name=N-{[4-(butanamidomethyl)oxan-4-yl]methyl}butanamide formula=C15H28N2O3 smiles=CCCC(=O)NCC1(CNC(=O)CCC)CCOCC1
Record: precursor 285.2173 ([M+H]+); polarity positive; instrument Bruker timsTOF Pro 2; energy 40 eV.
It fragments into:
moz: [198.149, 128.108, 197.165, 110.097, 111.081, 93.070, 88.076, 145.134, 215.176, 81.071, 98.097, 84.081, 100.076, 91.055, 168.139, 77.040]
ab: [1000, 867, 243, 221, 202, 102, 93, 78, 59, 55, 54, 54, 51, 38, 31, 30]
annotation: ["C11H20NO2+", "C7H14NO+", "C11H21N2O+", "C7H12N+", "C7H11O+", "C7H9+", "C4H10NO+", "C7H17N2O+", "C11H23N2O2+", "C6H9+", "C6H12N+", "C5H10N+", "C5H10NO+", "C7H7+", "C10H18NO+", "C6H5+"]
Ion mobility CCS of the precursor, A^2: 171.4
